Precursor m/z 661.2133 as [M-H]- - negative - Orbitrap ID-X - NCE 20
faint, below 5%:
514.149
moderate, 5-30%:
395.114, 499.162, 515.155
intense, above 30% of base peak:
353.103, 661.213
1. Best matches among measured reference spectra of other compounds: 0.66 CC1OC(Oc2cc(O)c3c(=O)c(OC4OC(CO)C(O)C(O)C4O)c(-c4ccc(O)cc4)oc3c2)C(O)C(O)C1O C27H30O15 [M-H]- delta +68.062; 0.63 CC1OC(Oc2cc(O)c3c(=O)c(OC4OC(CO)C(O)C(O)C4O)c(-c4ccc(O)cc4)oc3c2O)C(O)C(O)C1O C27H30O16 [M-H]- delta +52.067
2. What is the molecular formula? C32H38O15
3. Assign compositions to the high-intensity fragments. 515.155 C26H27O11-, 514.149 C26H26O11-, 499.162 C26H27O10-, 395.114 C22H19O7-, 353.103 C20H17O6-
4. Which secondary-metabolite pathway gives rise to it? Shikimates and Phenylpropanoids / Flavonoids
5. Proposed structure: CC(C)=CCc1c(OC2OC(CO)C(O)C(O)C2O)cc(O)c2c(=O)c(OC3OC(C)C(O)C(O)C3O)c(-c3ccc(O)cc3)oc12
6. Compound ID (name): Epimedoside A
